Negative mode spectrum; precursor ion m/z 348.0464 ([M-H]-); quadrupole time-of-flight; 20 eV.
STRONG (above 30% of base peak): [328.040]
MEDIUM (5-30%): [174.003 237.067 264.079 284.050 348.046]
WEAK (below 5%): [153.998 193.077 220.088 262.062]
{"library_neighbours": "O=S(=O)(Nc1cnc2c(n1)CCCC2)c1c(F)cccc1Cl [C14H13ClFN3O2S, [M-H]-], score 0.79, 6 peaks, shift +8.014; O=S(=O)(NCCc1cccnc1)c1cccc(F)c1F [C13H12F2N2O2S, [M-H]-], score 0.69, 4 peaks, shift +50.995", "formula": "C15H12FN3O4S", "fragments": "328.040 C15H10N3O4S-, 284.050 C14H10N3O2S-, 174.003 C6H5FNO2S-", "smiles": "O=C(O)c1ccc2[nH]c(CNS(=O)(=O)c3ccccc3F)nc2c1", "name": "2-[(2-fluorobenzenesulfonamido)methyl]-1H-1,3-benzodiazole-5-carboxylic acid"}
